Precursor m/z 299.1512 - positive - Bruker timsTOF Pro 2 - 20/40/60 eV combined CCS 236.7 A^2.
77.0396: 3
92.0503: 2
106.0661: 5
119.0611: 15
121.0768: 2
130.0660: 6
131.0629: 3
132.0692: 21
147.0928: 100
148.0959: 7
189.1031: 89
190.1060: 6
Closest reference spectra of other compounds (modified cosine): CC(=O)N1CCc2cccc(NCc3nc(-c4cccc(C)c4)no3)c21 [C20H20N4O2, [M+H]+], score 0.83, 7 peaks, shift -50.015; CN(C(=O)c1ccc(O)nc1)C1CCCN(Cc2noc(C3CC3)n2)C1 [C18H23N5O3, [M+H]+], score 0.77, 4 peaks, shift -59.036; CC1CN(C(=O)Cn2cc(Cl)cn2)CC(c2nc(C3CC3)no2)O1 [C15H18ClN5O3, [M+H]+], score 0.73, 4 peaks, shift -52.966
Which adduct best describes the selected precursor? [M+H]+
Anyone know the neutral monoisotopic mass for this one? 298.1430
Formula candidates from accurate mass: C10H24Cl2N6 (-0.1 ppm), C16H18N4O2 (+3.2 ppm), C12H26O6S (-3.6 ppm), C13H22N4O2S (-8.1 ppm); 29 CHNOPSFCl formulas within 10 ppm
Deduce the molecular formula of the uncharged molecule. C16H18N4O2
Main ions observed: 189.1031 C11H13N2O+, 147.0928 C9H11N2+, 132.0692 C8H8N2+, 130.0660 C9H8N+, 119.0611 C7H7N2+
Any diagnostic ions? 77.0396 = phenyl
Resolved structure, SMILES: CC1CC(=O)Nc2ccccc2N1Cc1nc(C2CC2)no1
